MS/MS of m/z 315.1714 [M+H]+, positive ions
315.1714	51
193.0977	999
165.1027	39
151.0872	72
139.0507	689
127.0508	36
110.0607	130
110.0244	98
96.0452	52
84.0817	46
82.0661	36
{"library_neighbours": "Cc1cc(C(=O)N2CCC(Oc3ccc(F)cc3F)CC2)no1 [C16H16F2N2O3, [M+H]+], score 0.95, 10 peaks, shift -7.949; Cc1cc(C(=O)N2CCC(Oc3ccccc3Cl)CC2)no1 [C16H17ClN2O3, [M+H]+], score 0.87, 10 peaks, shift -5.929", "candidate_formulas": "C15H29ClF2S (-1.7 ppm), C18H22N2O3 (+3.4 ppm), C12H23N6O2P (+6.7 ppm), C15H26N2O3S (-7.3 ppm); 36 CHNOPSFCl formulas within 10 ppm", "formula": "C18H22N2O3", "fragments": "193.0977 C10H13N2O2+; 151.0872 C8H11N2O+; 139.0507 C6H7N2O2+; 110.0607 C6H8NO+; 110.0244 C5H4NO2+", "diagnostic_ions": "84.0817 = tetrahydropyridinium (piperidine type)", "smiles": "Cc1ccc(C)c(OC2CCN(C(=O)c3cc(C)on3)CC2)c1", "instrument": "Bruker timsTOF Pro 2", "collision_energy": "20 eV", "ccs": "180.8"}
